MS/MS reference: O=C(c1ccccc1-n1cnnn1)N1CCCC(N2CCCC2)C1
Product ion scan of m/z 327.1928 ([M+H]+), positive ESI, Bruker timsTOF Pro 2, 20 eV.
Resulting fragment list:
84.082:52[C5H10N+] 145.040:148 153.102:39[C8H13N2O+] 155.156:25[C9H19N2+] 174.067:21 215.129:46 228.114:999 299.188:270 327.194:485[C17H23N6O+]
Ion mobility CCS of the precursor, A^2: 167.3
